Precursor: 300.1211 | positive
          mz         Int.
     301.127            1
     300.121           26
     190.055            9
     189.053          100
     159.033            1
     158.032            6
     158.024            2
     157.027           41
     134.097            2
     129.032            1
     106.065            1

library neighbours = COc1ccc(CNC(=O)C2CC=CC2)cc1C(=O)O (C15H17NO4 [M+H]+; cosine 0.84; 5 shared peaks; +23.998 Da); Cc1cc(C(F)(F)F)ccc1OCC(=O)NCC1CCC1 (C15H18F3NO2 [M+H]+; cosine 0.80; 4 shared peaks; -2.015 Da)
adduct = [M+Na]+
formula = C15H19NO4
fragments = 189.053 C9H10NaO3+; 157.027 C8H6NaO2+
smiles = COC(C(=O)N1CCCCC1C(=O)O)c1ccccc1
name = 1-(2-methoxy-2-phenylacetyl)piperidine-2-carboxylic acid
instrument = Bruker timsTOF Pro 2
collision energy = 20 eV
ccs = 171.9
